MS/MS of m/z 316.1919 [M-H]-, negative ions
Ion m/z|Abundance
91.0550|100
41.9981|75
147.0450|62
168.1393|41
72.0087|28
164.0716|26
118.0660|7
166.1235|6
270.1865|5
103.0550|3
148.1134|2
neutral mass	317.1991
formula	C19H27NO3
fragments	168.1393 C10H18NO-, 166.1235 C10H16NO-, 164.0716 C9H10NO2-, 147.0450 C9H7O2-, 118.0660 C8H8N-, 91.0550 C7H7-, 72.0087 C2H2NO2-, 41.9981 CNO-
diagnostic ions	41.9981 = cyanate
smiles	CC(C)C1CCC(C(=O)NC(Cc2ccccc2)C(=O)O)CC1
name	nateglinide
instrument	Orbitrap ID-X
collision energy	60% (normalized)
